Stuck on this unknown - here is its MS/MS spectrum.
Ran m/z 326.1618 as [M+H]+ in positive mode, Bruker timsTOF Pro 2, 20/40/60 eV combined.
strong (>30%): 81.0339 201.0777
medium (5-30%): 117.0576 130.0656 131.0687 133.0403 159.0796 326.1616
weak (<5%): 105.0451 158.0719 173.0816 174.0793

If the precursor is [M+H]+, then M = 326.1618 - 1.0073 = 325.1545 Da.
How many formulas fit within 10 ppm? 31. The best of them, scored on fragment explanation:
C9H21ClFN9O +1.1 ppm, 86%
C17H19N5O2 +2.0 ppm, 94%
C17H27NOS2 +3.4 ppm, 83%
C9H23N7O4S +4.0 ppm, 80%
Going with C17H19N5O2 here - most fragments fit it, +2.0 ppm off, RDBE 11.
Fragment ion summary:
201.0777 C10H9N4O+, loss of C7H11NO
173.0816 C9H9N4+, loss of C8H11NO2
133.0403 C7H5N2O+, loss of C10H15N3O
81.0339 C5H5O+, loss of C12H15N5O
Bond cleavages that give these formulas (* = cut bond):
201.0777 *C(=O)NCc1ccnc(-n2cccn2)c1
173.0816 *NCc1ccnc(-n2cccn2)c1
133.0403 *C(=O)NCc1ccnc(*)c1
81.0339 *Cc1ccco1
It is 3-ethyl-3-[(furan-2-yl)methyl]-1-{[2-(1H-pyrazol-1-yl)pyridin-4-yl]methyl}urea, C17H19N5O2; SMILES string CCN(Cc1ccco1)C(=O)NCc1ccnc(-n2cccn2)c1.
